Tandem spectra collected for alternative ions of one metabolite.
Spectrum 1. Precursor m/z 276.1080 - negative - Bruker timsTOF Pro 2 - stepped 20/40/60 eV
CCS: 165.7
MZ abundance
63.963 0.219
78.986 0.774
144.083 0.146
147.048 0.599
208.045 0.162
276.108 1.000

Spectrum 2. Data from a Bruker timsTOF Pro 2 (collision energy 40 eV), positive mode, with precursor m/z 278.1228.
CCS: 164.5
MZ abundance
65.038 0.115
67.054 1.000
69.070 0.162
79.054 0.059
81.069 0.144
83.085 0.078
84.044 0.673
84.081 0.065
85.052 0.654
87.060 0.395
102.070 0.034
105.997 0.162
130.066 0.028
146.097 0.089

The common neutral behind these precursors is 277.1153 from 276.1080 as [M-H]-, 277.1155 from 278.1228 as [M+H]+.
Top-ranked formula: C12H20FNO3S. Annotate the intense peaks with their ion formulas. from the [M+H]+ precursor, 105.997 C2H4NO2S+; 87.060 C5H8F+; 85.052 C4H7NO+; 84.044 C4H6NO+; 67.054 C5H7+. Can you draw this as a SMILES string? O=C(CS(=O)(=O)C1CCCC1)NC1CC(CF)C1.
